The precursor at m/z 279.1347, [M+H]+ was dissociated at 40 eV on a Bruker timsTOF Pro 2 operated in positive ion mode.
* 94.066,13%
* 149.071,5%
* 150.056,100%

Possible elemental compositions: C14H18N2O4 (+2.8 ppm), C8H19N6O3P (+6.5 ppm), C11H22N2O4S (-9.4 ppm); 20 CHNOPSFCl formulas within 10 ppm. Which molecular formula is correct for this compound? C14H18N2O4. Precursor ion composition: C14H19N2O4+. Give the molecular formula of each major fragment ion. 150.056 C8H8NO2+, 149.071 C8H9N2O+, 94.066 C6H8N+. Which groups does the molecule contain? carboxylic acid; amide; pyridine. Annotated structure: Cc1cc(C)c(C(=O)NC2CCC(C(=O)O)C2)c(=O)[nH]1.
